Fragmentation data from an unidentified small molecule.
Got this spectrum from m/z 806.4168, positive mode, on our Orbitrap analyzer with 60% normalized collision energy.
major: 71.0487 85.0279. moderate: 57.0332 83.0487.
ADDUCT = [M+NH4]+
FORMULA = C38H60O17
SMILES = C=C1CC23CCC4C(C)(C(=O)OC5OC(CO)C(O)C(O)C5O)CCCC4(C)C2CCC1(OC1OC(CO)C(O)C(O)C1OC1OC(C)C(O)C(O)C1O)C3
NAME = Dulcoside A
